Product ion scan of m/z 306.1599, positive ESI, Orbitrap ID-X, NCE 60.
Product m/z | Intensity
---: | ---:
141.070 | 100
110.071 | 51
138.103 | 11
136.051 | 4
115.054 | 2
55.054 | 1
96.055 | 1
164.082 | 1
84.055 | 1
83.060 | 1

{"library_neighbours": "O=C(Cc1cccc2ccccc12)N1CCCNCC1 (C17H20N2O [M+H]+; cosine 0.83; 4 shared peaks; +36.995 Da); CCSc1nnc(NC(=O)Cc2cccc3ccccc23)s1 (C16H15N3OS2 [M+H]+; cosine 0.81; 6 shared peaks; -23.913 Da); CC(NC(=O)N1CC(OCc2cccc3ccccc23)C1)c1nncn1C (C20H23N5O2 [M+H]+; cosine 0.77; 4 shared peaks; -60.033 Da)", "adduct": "[M+H]+", "formula": "C19H19N3O", "fragments": "141.070 C11H9+, 138.103 C7H12N3+, 136.051 C6H6N3O+, 110.071 C5H8N3+", "smiles": "O=C(Cc1ccc2ccccc2c1)Nc1cc(C2CCC2)[nH]n1", "name": "CDK5 inhibitor 20-223"}
